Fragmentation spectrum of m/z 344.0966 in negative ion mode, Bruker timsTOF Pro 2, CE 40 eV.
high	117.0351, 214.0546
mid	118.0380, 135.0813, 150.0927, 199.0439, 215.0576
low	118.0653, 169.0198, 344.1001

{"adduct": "[M-H]-", "formula": "C18H19NO4S", "fragments": "214.0546 C9H12NO3S-; 199.0439 C9H11O3S-; 117.0351 C8H5O-", "groups": "methoxy; sulfonamide; benzene ring; furan", "smiles": "COCCc1ccc(S(=O)(=O)NCc2cc3ccccc3o2)cc1"}
